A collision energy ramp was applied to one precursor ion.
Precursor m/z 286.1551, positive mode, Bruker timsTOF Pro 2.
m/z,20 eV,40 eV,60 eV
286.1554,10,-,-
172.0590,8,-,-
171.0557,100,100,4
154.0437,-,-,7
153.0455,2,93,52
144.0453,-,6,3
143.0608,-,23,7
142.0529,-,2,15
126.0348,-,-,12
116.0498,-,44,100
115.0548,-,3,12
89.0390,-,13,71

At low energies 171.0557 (C10H7N2O+) dominates the spectrum; 116.0498 (C8H6N+) does so at high energies.
ADDUCT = [M+H]+
FRAGMENTS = 171.0557 C10H7N2O+; 153.0455 C10H5N2+; 143.0608 C9H7N2+; 142.0529 C9H6N2+; 126.0348 C9H4N+; 116.0498 C8H6N+; 89.0390 C7H5+
FORMULA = C16H19N3O2
SMILES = CC1CN(C(=O)c2ccccc2-c2cn[nH]c2)CCCO1
